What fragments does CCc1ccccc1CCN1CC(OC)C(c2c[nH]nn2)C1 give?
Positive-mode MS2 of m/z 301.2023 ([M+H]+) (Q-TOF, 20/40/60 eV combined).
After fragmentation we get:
S [30-100%]: 105.0705, 133.1019, 301.2030
M [5-30%]: 77.0397, 79.0552, 91.0549, 103.0549, 241.1703
